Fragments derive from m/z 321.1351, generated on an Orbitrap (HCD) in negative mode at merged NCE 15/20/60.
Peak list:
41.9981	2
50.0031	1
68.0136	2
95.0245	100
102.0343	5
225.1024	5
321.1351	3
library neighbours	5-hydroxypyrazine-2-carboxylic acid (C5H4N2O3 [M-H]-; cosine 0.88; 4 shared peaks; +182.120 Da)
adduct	[M-H]-
formula	C18H18N4O2
groups	amide; nitrile; benzene ring; pyrimidine
smiles	c1ccnc(OC2CCC(NC(=O)c3ccc(C#N)cc3)CC2)n1
